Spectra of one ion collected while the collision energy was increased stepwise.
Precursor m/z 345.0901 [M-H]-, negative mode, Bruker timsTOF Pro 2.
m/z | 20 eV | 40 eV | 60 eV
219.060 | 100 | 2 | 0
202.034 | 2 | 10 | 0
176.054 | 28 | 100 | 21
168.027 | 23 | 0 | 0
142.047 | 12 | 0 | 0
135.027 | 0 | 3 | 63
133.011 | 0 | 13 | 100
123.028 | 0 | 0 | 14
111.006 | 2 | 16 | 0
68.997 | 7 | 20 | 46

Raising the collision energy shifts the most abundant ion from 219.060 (C11H11N2OS-) to 133.011 (C5H3F2O2-).
fragments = 219.060 C11H11N2OS-, 176.054 C10H10NS-, 135.027 C8H7S-, 133.011 C5H3F2O2-, 111.006 C3H2F3O-, 68.997 CF3-
formula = C15H17F3N2O2S
smiles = CC(NC(=O)NCCC(O)C(F)(F)F)c1csc2ccccc12
name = 1-[1-(1-benzothiophen-3-yl)ethyl]-3-(4,4,4-trifluoro-3-hydroxybutyl)urea
